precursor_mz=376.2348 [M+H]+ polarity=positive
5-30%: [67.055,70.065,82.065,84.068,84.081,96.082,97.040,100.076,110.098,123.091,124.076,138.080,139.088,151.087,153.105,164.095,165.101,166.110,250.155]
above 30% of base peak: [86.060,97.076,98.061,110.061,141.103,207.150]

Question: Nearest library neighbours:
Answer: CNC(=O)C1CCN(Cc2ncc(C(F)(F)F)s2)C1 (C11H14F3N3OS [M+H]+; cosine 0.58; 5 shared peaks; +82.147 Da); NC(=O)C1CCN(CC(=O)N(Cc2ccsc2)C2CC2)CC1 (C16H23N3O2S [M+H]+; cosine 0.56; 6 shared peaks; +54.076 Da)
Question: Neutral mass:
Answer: 375.2270
Question: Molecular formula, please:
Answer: C19H29N5O3
Question: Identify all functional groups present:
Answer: lactam; tertiary amine; urea; piperazine
Question: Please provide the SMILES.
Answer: CCc1onc(C)c1NC(=O)NC1CCC(N2CCN3C(=O)CCC3C2)C1
Question: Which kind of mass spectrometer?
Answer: Bruker timsTOF Pro 2
Question: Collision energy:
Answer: 60 eV
Question: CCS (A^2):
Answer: 196.2
